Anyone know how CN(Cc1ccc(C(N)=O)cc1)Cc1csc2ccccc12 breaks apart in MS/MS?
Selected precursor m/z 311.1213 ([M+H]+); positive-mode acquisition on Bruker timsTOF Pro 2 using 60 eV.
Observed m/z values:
147.027;100%, 103.055;14%
115.054;6%, 68.980;5%
77.039;3%, 121.010;2%
CCS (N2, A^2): 175.9
